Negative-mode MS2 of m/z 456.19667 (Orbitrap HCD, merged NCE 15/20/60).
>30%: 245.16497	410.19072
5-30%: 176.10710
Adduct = [M+HCOO]-
Formula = C23H29N3O2S
Smiles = c1(NC(=O)N2CCCC(C)(C(=O)NCc3ccc(C)cc3)C2)cccc(SC)c1
Name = 3-METHYL-N3-[(4-METHYLPHENYL)METHYL]-N1-[3-(METHYLSULFANYL)PHENYL]PIPERIDINE-1,3-DICARBOXAMIDE
